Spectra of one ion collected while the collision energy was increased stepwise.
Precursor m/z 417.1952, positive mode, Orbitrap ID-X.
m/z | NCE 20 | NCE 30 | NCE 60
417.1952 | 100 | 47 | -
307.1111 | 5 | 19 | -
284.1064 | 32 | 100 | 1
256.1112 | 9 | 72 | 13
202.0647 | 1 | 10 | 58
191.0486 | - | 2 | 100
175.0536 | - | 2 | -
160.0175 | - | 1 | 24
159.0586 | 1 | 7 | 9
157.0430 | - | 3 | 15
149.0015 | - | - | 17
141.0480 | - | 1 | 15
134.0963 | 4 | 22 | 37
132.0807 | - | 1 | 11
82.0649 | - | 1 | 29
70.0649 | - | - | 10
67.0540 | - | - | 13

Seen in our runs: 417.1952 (C21H29N4O3S+) tops the low-energy scan, 191.0486 (C6H11N2O3S+) tops the high-energy scan.
ADDUCT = [M+H]+
FRAGMENTS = 307.1111 C15H19N2O3S+; 284.1064 C12H18N3O3S+; 256.1112 C11H18N3O2S+; 202.0647 C7H12N3O2S+; 191.0486 C6H11N2O3S+; 160.0175 C4H6N3O2S+; 157.0430 C6H9N2OS+; 134.0963 C9H12N+
FORMULA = C21H28N4O3S
SMILES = CC(C)n1cnc(S(=O)(=O)N2CCC(C(=O)N3CCc4ccccc4C3)CC2)c1
NAME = 2-(1-{[1-(PROPAN-2-YL)-1H-IMIDAZOL-4-YL]SULFONYL}PIPERIDINE-4-CARBONYL)-1,2,3,4-TETRAHYDROISOQUINOLINE
